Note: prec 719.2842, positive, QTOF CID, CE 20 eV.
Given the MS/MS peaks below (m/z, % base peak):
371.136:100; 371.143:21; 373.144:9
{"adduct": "[2M+Na]+", "neutral_mass": "348.1485", "formula": "C18H21FN2O4"}
